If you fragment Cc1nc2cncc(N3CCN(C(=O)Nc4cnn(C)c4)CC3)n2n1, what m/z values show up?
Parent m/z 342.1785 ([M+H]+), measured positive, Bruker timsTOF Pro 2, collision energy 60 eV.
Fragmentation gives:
    81.045	37 "C4H5N2+"
    82.040	19 "C3H4N3+"
    84.056	24 "C3H6N3+"
    96.056	77 "C4H6N3+"
    107.061	20
    108.057	37 "C5H6N3+"
    109.076	29
    110.072	25 "C5H8N3+"
    122.072	28
    123.067	100 "C5H7N4+"
    124.051	26 "C5H6N3O+"
    135.068	41 "C6H7N4+"
    149.082	28 "C7H9N4+"
    162.078	24 "C7H8N5+"
    176.093	51 "C8H10N5+"
    219.136	23 "C10H15N6+"
Collision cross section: 176.1
